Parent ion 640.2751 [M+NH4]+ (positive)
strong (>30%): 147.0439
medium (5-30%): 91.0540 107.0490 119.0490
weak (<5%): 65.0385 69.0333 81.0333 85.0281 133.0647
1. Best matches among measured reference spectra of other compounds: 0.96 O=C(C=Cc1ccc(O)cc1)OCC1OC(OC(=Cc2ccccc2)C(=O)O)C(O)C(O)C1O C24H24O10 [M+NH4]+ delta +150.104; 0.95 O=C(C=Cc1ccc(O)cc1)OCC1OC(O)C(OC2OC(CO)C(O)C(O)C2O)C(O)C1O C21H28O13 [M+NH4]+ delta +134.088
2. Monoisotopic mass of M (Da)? 622.2414
3. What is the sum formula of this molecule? C34H38O11
4. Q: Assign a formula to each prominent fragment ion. 147.0439 C9H7O2+, 133.0647 C9H9O+, 119.0490 C8H7O+, 107.0490 C7H7O+, 91.0540 C7H7+
5. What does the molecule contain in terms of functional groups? ester, ketone, phenol, alcohol, glycoside, benzene ring
6. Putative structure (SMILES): c1(CCC(CC(=O)CCc2ccc(O)cc2)OC2OC(COC(=O)C=Cc3ccc(O)cc3)C(O)C(O)C2O)ccc(O)cc1
7. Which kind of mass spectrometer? Orbitrap ID-X
8. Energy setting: 60% (normalized)
